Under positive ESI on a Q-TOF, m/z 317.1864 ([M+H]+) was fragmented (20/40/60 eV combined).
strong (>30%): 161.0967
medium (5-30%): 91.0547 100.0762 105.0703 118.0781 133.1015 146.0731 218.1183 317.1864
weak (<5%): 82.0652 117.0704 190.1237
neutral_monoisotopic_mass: 316.1787. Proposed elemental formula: C18H24N2O3. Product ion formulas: 218.1183 C13H16NO2+; 161.0967 C11H13O+; 146.0731 C10H10O+; 133.1015 C10H13+; 118.0781 C9H10+; 100.0762 C5H10NO+. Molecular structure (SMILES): C(=O)(CNC(=O)c1ccc(C(C)(C)C)cc1)N1CCC12COC2.
